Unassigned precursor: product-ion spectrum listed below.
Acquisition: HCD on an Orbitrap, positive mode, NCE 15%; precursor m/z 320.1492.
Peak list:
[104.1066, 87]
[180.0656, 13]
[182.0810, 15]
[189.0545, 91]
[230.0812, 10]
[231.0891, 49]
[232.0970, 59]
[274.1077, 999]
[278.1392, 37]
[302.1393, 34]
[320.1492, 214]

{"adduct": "[M+H]+", "precursor_ion": "C17H22NO5+", "formula": "C17H21NO5", "rdbe": "8", "groups": "lactam, ketone, phenol, benzene ring", "name": "4-acetyl-1-(3-ethoxypropyl)-3-hydroxy-5-(4-hydroxyphenyl)-1,5-dihydro-2H-pyrrol-2-one", "smiles": "CCOCCCN1C(=O)C(O)=C(C(C)=O)C1c1ccc(O)cc1"}
